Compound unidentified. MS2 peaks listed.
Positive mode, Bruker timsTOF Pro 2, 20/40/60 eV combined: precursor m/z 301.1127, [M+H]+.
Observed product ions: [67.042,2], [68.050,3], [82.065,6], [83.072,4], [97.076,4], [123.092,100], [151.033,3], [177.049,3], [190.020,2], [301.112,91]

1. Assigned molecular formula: C15H16N4OS
2. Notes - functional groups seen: amide, benzene ring, pyrazole
3. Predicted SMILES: n1cc2cc(NC(=O)C(C)c3c(C)n[nH]c3C)ccc2s1
